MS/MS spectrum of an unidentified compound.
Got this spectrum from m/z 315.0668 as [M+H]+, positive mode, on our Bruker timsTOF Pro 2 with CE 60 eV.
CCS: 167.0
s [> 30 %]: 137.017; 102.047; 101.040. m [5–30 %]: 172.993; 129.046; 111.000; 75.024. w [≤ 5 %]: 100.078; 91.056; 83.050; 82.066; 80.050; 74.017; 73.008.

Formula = C14H16Cl2N2O2
Smiles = C#CCC(CO)NC(=O)NC(C)c1cc(Cl)ccc1Cl
Name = 1-[(1R)-1-(2,5-dichlorophenyl)ethyl]-3-(1-hydroxypent-4-yn-2-yl)urea
